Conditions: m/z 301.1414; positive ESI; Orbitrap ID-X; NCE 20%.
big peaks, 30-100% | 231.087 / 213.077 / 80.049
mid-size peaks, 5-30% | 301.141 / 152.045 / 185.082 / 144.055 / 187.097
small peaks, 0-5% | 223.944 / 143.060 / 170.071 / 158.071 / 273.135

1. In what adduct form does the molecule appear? [M+H]+
2. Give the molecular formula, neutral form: C14H16N6O2
3. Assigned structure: CC1=C(C(=O)OC(C)C)C(c2cccnc2)n2nnnc2N1
